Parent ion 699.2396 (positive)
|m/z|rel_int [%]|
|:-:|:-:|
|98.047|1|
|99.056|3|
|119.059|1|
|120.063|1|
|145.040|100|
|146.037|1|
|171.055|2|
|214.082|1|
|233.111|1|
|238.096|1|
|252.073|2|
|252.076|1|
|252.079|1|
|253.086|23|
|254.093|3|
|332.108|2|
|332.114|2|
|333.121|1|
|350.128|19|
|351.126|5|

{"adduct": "[2M+H]+", "formula": "C18H15N5O3", "groups": "amide, benzene ring, imidazole", "smiles": "Cc1nnc(COc2ccc(NC(=O)c3ccc4[nH]cnc4c3)cc2)o1", "name": "N-{4-[(5-methyl-1,3,4-oxadiazol-2-yl)methoxy]phenyl}-1H-1,3-benzodiazole-5-carboxamide", "instrument": "Bruker timsTOF Pro 2", "collision_energy": "60 eV", "ccs": "255.6"}
